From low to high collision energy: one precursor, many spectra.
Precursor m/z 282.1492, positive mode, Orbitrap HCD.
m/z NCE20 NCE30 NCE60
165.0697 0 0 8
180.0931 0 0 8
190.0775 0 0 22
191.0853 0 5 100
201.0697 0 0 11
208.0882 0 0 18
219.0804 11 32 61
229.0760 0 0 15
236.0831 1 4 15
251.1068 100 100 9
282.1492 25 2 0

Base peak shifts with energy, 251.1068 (C17H15O2+) first, then 191.0853 (C15H11+) at the top of the ramp.
1. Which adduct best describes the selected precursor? [M+H]+
2. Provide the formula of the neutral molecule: C18H19NO2
3. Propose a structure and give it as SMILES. COc1cc2c3c(c1O)-c1ccccc1CC3N(C)CC2
4. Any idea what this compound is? (-)-Lirinidine
